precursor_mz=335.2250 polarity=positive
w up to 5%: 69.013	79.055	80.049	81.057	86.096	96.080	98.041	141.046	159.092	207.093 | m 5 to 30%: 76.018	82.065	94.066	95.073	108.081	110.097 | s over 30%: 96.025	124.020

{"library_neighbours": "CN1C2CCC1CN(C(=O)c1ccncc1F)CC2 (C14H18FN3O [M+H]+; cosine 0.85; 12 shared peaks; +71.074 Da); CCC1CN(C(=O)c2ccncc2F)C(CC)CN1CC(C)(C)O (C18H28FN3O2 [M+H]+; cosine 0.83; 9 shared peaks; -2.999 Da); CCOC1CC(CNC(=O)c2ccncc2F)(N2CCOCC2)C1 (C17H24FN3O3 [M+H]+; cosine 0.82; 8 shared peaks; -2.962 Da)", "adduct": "[M+H]+", "formula": "C18H27FN4O", "smiles": "CN1CCC(CNC(=O)c2ccncc2F)(N2CCCCC2)CC1", "instrument": "Bruker timsTOF Pro 2", "collision_energy": "60 eV", "ccs": "178.9"}
